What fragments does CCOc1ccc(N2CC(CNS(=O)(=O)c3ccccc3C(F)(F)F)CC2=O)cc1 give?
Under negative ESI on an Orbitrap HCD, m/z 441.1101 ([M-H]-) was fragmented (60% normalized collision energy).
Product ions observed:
over 30%: [160.037, 120.045, 223.999, 145.026, 64.970]
5 to 30%: [141.001, 134.024, 63.962, 134.041, 68.995, 208.988, 82.029]
